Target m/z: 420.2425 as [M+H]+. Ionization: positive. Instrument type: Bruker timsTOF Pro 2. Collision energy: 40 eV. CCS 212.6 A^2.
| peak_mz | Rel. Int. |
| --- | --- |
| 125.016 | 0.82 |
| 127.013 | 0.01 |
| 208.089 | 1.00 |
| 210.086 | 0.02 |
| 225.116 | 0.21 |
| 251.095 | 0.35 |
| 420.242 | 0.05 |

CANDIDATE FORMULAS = C21H30F5N3 (-1.8 ppm), C23H34ClN3O2 (+3.0 ppm), C22H34N3O3P (+3.4 ppm), C21H33ClF3N3 (+8.9 ppm); 71 CHNOPSFCl formulas within 10 ppm
FORMULA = C23H34ClN3O2
FRAGMENTS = 251.095 C13H16ClN2O+; 208.089 C12H15ClN+; 125.016 C7H6Cl+
SMILES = O=C(NC1CCN(Cc2ccc(Cl)cc2)CC1)NC1CCC2(CCOCC2)CC1
